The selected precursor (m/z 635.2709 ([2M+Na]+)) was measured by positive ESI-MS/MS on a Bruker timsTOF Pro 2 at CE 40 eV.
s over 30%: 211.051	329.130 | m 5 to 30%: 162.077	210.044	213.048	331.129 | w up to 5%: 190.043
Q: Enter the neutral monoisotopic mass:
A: 306.1402
Q: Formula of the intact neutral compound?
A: C16H22N2O2S
Q: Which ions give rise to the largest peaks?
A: 213.048 C12H9N2S+, 211.051 C7H12N2NaO2S+
Q: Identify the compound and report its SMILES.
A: CCC(c1ccccc1)S(=O)Cc1nnc(C(C)(C)C)o1
